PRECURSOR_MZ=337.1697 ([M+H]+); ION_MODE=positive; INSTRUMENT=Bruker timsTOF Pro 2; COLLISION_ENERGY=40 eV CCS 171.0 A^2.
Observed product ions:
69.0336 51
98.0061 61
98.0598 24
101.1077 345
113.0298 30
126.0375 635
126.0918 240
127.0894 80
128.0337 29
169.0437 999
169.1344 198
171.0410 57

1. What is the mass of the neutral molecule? 336.1620
2. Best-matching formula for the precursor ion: C16H25N4O2S+
3. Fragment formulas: 169.1344 C9H17N2O+; 169.0437 C7H9N2OS+; 126.0918 C7H12NO+; 126.0375 C6H8NS+; 101.1077 C5H13N2+; 98.0061 C4H4NS+; 69.0336 C4H5O+
4. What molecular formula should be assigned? C16H24N4O2S
5. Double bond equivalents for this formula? 7
6. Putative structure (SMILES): CC(CNC(=O)N1CCCN(C(=O)C2CC2)CC1)c1nccs1
